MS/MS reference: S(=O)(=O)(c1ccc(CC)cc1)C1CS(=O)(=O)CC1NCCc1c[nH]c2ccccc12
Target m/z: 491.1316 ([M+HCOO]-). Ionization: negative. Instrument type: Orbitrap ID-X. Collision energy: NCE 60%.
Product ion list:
Ion m/z	rel_int
44.9976	11
63.9617	44
64.9695	11
78.9851	5
129.0573	13
130.0651	4
169.0315	77
185.1069	100
